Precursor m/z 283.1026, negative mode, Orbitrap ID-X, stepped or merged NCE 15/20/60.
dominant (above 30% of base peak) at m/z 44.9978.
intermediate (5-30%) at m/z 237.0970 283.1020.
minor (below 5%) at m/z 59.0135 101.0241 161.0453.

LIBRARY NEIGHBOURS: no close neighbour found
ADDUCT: [M+HCOO]-
FORMULA: C9H18O7
FRAGMENTS: 237.0970 C9H17O7-; 161.0453 C6H9O5-; 44.9978 CHO2-
DIAGNOSTIC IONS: 59.0135 = acetate or sugar cross-ring ion
SMILES: CC(O)COC1OC(CO)C(O)C(O)C1O
